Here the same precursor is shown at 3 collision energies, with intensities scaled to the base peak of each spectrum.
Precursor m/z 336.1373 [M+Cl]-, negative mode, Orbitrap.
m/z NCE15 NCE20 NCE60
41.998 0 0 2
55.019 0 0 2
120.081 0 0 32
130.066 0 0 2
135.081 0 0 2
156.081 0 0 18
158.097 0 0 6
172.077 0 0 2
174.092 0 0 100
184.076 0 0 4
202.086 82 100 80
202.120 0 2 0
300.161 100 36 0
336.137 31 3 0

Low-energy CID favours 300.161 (C18H22NO3-), whereas high-energy CID favours 174.092 (C11H12NO-).
Major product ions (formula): 300.161 C18H22NO3-; 202.086 C12H12NO2-; 174.092 C11H12NO-; 156.081 C11H10N-; 120.081 C8H10N-. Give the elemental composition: C18H23NO3. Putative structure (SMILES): Cc1ccc(C)c(NC(=O)C2CC(=O)OC23CCCCC3)c1.
